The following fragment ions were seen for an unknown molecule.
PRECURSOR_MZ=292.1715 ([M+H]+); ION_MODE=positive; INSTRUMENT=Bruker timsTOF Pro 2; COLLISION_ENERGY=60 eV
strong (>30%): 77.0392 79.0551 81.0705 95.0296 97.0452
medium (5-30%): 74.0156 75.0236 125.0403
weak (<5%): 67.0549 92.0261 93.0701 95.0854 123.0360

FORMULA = C17H22FNO2
RDBE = 7
SMILES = CC(NC(=O)COc1ccccc1F)C1CC2CCC1C2
